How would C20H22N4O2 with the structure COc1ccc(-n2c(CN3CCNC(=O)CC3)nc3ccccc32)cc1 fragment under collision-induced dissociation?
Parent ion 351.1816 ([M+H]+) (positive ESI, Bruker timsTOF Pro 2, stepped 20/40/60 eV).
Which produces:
over 30% at m/z 206.085 / 237.103 / 351.182.
5 to 30% at m/z 85.077 / 127.087 / 182.085 / 193.077 / 194.084 / 205.077 / 210.080 / 222.080 / 225.103 / 333.171.
up to 5% at m/z 98.061 / 221.072 / 309.172.
